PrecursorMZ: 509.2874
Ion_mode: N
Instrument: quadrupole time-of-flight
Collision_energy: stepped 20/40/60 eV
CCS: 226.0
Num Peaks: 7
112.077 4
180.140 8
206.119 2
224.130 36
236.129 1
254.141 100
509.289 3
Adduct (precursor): [2M-H]-. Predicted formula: C13H21NO4. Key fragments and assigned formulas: 254.141 C13H20NO4-, 224.130 C12H18NO3-, 180.140 C11H18NO-. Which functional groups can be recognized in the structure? carboxylic acid, amide, alcohol. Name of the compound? rac-(1R,5R,6S)-6-(3-hydroxy-2,2-dimethylpropanamido)bicyclo[3.2.0]heptane-3-carboxylic acid. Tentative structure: CC(C)(CO)C(=O)NC1CC2CC(C(=O)O)CC21.
